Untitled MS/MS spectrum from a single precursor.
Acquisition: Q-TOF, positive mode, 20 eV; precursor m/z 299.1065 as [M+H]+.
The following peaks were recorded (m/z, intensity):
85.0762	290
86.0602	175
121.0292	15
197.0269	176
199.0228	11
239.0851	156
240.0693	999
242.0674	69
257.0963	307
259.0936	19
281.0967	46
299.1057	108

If [M+H]+ is correct, the neutral compound is 299.1065 - 1.0073 = 298.0992 Da.
45 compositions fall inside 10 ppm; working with C13H18N2O4S (+1.7 ppm; RDBE 6).
Fragment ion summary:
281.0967 C13H17N2O3S+, loss of water (H2O)
257.0963 C11H17N2O3S+, loss of ketene (C2H2O)
240.0693 C11H14NO3S+, loss of C2H5NO
239.0851 C11H15N2O2S+, loss of C2H4O2
197.0269 C9H9O3S+, loss of C4H10N2O
86.0602 C4H8NO+, loss of C9H11NO3S
85.0762 C4H9N2+, loss of C9H10O4S
Product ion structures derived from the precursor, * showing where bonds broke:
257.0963 *NCCNC(=O)c1ccc(S(=O)(=O)CC)cc1
240.0693 *CCNC(=O)c1ccc(S(=O)(=O)CC)cc1
197.0269 *C(=O)c1ccc(S(=O)(=O)CC)cc1
86.0602 *CCNC(C)=O
Everything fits c1(S(=O)(=O)CC)ccc(C(=O)NCCNC(C)=O)cc1, a C13H18N2O4S molecule.
